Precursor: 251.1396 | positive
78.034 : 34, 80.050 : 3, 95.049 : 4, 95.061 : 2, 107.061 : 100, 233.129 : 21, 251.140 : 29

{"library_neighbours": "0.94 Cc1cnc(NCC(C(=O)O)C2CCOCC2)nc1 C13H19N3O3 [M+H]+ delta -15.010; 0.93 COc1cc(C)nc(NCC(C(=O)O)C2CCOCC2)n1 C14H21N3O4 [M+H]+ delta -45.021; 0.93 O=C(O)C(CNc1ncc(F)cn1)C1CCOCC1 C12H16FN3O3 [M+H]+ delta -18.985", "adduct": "[M+H]+", "neutral_mass": "250.1317", "candidate_formulas": "C10H19FN2O4 (-2.2 ppm), C13H18N2O3 (+2.3 ppm), C11H20F2N2S (+3.2 ppm), C11H23O4P (-4.3 ppm), C13H21ClF2 (+9.4 ppm); 10 CHNOPSFCl formulas within 10 ppm", "formula": "C13H18N2O3", "fragments": "233.129 C13H17N2O2+; 107.061 C6H7N2+; 95.049 C6H7O+; 78.034 C5H4N+", "neutral_losses": "H2O (water) to 233.129", "smiles": "O=C(O)C(CNc1ccccn1)C1CCOCC1", "instrument": "Bruker timsTOF Pro 2", "collision_energy": "stepped 20/40/60 eV", "ccs": "156.8"}
